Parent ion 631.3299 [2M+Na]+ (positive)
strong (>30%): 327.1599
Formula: C16H21FN4O. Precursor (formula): C32H42F2N8NaO2+. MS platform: Bruker timsTOF Pro 2. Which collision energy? 40 eV. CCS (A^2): 243.3.
